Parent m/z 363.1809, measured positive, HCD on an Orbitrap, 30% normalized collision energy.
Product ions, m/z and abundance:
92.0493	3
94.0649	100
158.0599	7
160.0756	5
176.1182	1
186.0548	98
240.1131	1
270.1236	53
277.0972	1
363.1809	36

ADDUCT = [M+H]+
NEUTRAL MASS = 362.1743
PRECURSOR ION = C21H23N4O2+
FRAGMENTS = 270.1236 C15H16N3O2+; 186.0548 C11H8NO2+; 160.0756 C10H10NO+; 158.0599 C10H8NO+; 94.0649 C6H8N+; 92.0493 C6H6N+
FORMULA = C21H22N4O2
RDBE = 13
GROUPS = amide; methoxy; tertiary amine; benzene ring; pyridine; piperazine
SMILES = N1(C(=O)c2ccnc3ccc(OC)cc23)CCN(Cc2cccnc2)CC1
